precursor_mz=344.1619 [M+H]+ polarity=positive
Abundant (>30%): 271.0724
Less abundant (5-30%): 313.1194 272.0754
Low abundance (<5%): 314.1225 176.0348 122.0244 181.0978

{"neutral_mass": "343.1532", "candidate_formulas": "C18H21N3O4 (+4.1 ppm), C15H25ClF3NO2 (+5.9 ppm), C13H19F2N7O2 (-6.4 ppm), C13H22ClN7O2 (+6.6 ppm), C11H18FN9O3 (+8.6 ppm); 51 CHNOPSFCl formulas within 10 ppm", "formula": "C18H21N3O4", "groups": "amide, methoxy, benzene ring, pyridine", "smiles": "c1cc(C(=O)Nc2ccc(OC)cc2C(=O)NC)cnc1OC(C)C", "instrument": "Bruker timsTOF Pro 2", "collision_energy": "20 eV"}
